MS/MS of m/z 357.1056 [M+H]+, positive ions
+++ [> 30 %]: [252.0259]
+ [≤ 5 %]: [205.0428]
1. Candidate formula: C14H20N4O3S2
2. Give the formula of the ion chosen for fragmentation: C14H21N4O3S2+
3. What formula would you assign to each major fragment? 252.0259 C10H10N3OS2+
4. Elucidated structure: Cc1sc2nc(SCC(=O)NCCOCCO)nc(N)c2c1C
5. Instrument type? Orbitrap ID-X
6. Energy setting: NCE 20%
